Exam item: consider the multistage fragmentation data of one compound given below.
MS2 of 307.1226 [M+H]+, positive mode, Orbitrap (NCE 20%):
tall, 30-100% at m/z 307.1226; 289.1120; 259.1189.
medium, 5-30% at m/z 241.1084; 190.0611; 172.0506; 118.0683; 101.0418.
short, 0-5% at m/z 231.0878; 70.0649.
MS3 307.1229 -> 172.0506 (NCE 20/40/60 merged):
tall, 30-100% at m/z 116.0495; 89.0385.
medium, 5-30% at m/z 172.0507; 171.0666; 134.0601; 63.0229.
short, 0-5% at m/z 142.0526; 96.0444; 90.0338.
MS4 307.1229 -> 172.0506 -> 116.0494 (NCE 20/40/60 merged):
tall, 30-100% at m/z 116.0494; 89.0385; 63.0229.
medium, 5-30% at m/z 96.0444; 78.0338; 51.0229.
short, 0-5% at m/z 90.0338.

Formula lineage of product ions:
C14H19N4O2S+ -(C5H13NOS)-> C9H6N3O+ -(CN2O)-> C8H6N+
Candidate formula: C14H18N4O2S. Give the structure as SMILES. C(O)C(CCSC)NC(=O)c1cc(-c2ccccn2)n[nH]1. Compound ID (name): N-)1-hydroxy-4-(methylsulfanyl)butan-2-yl(-3-(pyridin-2-yl)-1H-pyrazole-5-carboxamide.
